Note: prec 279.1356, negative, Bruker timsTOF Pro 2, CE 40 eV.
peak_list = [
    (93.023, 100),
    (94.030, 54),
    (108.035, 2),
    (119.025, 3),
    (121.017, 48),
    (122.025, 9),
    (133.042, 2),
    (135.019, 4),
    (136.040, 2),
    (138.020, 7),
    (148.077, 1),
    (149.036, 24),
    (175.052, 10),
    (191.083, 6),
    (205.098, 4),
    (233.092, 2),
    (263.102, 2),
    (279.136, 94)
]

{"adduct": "[M-H]-", "formula": "C14H20N2O4", "name": "5-[6-(methoxymethyl)-2,2-dimethylmorpholine-4-carbonyl]pyridin-2-ol", "smiles": "n1cc(C(=O)N2CC(COC)OC(C)(C)C2)ccc1O"}
